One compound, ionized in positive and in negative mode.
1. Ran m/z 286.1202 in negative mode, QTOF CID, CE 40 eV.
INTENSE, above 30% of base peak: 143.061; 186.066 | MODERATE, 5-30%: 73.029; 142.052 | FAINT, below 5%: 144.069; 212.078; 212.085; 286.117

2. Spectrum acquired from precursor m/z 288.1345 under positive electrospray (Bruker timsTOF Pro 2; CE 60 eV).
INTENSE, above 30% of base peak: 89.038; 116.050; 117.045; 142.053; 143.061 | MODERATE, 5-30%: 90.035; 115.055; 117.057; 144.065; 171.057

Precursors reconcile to 287.1275 from 286.1202 as [M-H]-; 287.1272 from 288.1345 as [M+H]+.
{"formula": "C15H17N3O3", "fragments": "from the [M-H]- precursor, 186.066 C10H8N3O-, 144.069 C9H8N2-, 143.061 C9H7N2-, 142.052 C6H8NO3-, 73.029 C3H5O2-", "smiles": "CC(NC(=O)c1ccc(-n2cccn2)cc1)C(C)C(=O)O", "name": "2-methyl-3-{[4-(1H-pyrazol-1-yl)phenyl]formamido}butanoic acid"}
